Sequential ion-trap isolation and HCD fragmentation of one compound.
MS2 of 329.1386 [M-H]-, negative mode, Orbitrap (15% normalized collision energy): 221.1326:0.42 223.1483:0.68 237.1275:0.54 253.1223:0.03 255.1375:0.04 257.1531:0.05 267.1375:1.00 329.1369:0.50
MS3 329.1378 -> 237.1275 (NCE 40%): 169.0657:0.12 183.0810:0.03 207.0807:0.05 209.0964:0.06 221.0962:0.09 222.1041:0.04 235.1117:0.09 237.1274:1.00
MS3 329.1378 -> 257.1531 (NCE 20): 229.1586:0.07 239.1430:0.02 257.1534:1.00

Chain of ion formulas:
C19H21O5- -(C2H4O4)-> C17H17O-
C19H21O5- -(C2O3)-> C17H21O2-
{"formula": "C19H22O5", "smiles": "C=C1CC23CC1CCC2C1=CC2OC(=O)C(C)(C2O)C1C3C(=O)O", "name": "13-Deoxy-Isogibberellic acid"}
